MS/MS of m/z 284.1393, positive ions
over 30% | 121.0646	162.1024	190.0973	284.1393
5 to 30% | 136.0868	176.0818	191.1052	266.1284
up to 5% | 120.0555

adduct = [M+H]+
formula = C16H17N3O2
fragments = 191.1052 C10H13N3O+, 190.0973 C10H12N3O+, 162.1024 C9H12N3+, 136.0868 C7H10N3+, 121.0646 C8H9O+
smiles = CC(Oc1ccccc1)C(=O)Nc1nccnc1C1CC1
instrument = Orbitrap ID-X
collision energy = NCE 20
